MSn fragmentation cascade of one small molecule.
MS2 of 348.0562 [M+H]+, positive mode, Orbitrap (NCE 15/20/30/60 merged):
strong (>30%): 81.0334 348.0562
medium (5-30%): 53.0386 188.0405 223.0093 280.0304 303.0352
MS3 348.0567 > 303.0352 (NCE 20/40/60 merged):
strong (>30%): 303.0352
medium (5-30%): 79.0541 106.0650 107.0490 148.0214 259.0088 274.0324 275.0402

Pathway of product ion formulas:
C16H15ClN3O2S+ -(CH3NO)-> C15H12ClN2OS+
Proposed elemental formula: C16H14ClN3O2S. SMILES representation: O=C(Cc1csc(Nc2cccc(Cl)c2)n1)NCc1ccco1.
